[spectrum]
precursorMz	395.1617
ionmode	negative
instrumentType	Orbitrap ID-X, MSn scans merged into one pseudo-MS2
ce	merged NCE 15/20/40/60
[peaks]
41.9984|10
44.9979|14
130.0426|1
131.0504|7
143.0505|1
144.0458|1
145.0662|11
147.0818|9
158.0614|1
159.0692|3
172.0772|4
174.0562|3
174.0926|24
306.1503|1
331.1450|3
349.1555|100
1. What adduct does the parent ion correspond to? [M+HCOO]-
2. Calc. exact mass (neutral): 350.1630
3. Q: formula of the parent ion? C22H23N2O5-
4. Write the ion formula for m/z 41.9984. CNO-
5. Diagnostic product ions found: 41.9984 = cyanate
6. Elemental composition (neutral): C21H22N2O3
7. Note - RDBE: 12
8. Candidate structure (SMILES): C(CC(=O)N1Cc2ccc(O)cc2C2(CC2)C1)c1ccccc1C(N)=O
